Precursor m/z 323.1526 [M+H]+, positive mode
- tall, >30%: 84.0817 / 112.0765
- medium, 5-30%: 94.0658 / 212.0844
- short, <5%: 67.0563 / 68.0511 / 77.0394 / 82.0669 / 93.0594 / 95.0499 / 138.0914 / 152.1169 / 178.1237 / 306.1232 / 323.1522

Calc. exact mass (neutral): 322.1448. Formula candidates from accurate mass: C13H24FN2O4P (-1.4 ppm), C17H23ClN2O2 (+1.6 ppm), C9H20FN8O2P (+6.9 ppm), C14H23FO7 (+7.9 ppm), C13H27N2O3PS (-8.3 ppm); 39 CHNOPSFCl formulas within 10 ppm. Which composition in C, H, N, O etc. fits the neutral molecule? C17H23ClN2O2. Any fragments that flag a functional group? 84.0817 = tetrahydropyridinium (piperidine type), 77.0394 = phenyl. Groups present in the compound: amide, secondary amine, benzene ring, piperidine, aryl chloride. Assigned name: 4-(2-chlorophenoxy)-1-(piperidine-4-carbonyl)piperidine. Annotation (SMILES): O=C(C1CCNCC1)N1CCC(Oc2ccccc2Cl)CC1. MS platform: Bruker timsTOF Pro 2. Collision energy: 40 eV. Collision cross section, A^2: 180.2.
